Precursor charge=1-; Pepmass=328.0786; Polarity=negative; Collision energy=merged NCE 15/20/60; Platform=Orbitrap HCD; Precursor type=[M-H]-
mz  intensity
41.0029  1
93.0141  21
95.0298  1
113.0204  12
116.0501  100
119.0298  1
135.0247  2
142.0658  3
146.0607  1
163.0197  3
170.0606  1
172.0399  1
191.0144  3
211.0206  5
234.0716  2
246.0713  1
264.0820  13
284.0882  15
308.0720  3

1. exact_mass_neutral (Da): 329.0863
2. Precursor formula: C18H12F2NO3-
3. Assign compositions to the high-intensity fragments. 284.0882 C17H12F2NO-, 116.0501 C8H6N-, 93.0141 C6H2F-
4. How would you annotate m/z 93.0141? C6H2F-
5. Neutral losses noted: CO2 (carbon dioxide) to 284.0882
6. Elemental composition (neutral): C18H13F2NO3
7. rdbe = 12
8. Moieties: carboxylic acid; ketone; benzene ring; indole; aryl fluoride
9. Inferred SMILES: C(=O)(O)C(CC(=O)c1ccc(F)cc1F)c1c[nH]c2ccccc12
10. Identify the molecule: Mitochonic acid 5
